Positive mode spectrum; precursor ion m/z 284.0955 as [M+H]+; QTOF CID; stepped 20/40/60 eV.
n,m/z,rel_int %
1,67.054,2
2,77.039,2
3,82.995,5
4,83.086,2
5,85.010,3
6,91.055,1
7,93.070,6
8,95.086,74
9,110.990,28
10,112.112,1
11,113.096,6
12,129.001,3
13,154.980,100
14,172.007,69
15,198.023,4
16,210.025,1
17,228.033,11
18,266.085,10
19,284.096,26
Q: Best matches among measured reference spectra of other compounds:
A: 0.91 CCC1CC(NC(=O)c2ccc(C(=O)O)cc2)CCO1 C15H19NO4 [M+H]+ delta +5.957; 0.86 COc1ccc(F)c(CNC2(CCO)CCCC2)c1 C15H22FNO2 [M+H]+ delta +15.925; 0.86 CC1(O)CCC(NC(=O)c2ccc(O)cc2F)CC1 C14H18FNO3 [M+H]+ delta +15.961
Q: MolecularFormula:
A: C13H17NO4S
Q: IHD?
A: 6
Q: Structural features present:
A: carboxylic acid; amide; thiophene
Q: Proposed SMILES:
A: CCC1CC(NC(=O)c2ccc(C(=O)O)s2)CCO1
Q: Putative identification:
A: 5-[(2-ethyloxan-4-yl)carbamoyl]thiophene-2-carboxylic acid
